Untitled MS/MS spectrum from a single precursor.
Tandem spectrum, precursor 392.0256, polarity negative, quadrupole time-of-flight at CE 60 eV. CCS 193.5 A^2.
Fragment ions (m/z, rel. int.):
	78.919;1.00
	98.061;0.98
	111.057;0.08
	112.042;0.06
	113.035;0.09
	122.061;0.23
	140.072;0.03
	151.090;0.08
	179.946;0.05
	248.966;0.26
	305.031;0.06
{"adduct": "[M-H]-", "formula": "C16H16BrN3O4", "groups": "carboxylic acid, amide, benzene ring, aryl bromide", "smiles": "CC(NC(=O)C1(C(=O)O)CCC1)c1nc(-c2ccc(Br)cc2)no1"}
